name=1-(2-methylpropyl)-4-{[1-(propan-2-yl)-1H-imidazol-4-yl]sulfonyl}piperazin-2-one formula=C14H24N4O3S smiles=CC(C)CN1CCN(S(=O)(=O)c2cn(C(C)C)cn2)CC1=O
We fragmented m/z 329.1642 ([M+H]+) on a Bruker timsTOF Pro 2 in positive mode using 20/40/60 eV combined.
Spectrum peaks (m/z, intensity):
85.0773 | 2% C4H9N2+
87.0023 | 12% C2H3N2S+
99.0566 | 12% C4H7N2O+
113.0717 | 5% C5H9N2O+
114.9970 | 27% C3H3N2OS+
130.9919 | 6% C3H3N2O2S+
155.1189 | 21% C8H15N2O+
157.0440 | 100% C6H9N2OS+
173.0387 | 9%
174.0352 | 3%
175.0545 | 33%
216.0808 | 3% C8H14N3O2S+
301.1701 | 9% C13H25N4O2S+
329.1648 | 72% C14H25N4O3S+
CCS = 174.0
